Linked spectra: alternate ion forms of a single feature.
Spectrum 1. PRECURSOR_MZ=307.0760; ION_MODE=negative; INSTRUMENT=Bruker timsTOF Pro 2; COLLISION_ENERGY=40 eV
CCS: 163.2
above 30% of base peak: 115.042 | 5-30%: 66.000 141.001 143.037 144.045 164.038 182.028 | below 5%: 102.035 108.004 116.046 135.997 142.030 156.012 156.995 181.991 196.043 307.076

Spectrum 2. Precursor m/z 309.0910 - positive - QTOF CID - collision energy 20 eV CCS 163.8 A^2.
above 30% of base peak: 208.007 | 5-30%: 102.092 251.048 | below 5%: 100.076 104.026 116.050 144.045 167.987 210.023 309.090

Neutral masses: 308.0833 from 307.0760 as [M-H]-; 308.0837 from 309.0910 as [M+H]+.
Empirical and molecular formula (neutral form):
C14H16N2O4S
Which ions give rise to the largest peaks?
from the [M-H]- precursor, 182.028 C8H8NO2S-; 144.045 C9H6NO-; 141.001 C6H5O2S-; 115.042 C8H5N-; 66.000 C3NO-
Write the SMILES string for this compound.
CC1COCCN1S(=O)(=O)c1ccccc1-c1ccno1
